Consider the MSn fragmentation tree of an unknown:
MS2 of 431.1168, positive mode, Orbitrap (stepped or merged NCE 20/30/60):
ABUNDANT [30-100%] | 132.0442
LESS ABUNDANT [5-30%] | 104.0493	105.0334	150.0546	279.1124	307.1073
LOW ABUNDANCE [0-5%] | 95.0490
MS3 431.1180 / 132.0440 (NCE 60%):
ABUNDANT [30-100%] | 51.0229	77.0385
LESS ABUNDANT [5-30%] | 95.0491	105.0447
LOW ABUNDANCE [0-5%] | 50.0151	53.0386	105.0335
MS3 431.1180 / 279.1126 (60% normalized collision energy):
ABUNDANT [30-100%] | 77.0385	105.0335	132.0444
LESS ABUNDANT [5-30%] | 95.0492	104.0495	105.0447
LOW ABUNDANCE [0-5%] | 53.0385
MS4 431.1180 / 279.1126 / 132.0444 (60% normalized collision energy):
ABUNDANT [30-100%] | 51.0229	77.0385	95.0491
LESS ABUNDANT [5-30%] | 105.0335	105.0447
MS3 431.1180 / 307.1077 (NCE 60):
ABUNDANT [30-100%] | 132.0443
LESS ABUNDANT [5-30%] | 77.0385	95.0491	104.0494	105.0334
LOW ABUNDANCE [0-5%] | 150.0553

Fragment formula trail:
C23H19N4O3S+, minus C6H4N2OS gives C17H15N2O2+
1. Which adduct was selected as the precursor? [M+H]+
2. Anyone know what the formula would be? C23H18N4O3S
3. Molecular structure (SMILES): Cc1ccc(C)c(-n2c(=O)c3ccccc3n(Cc3nc(-c4cccs4)no3)c2=O)c1
4. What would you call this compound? 3-(2,5-dimethylphenyl)-1-((3-(thiophen-2-yl)-1,2,4-oxadiazol-5-yl)methyl)quinazoline-2,4(1H,3H)-dione
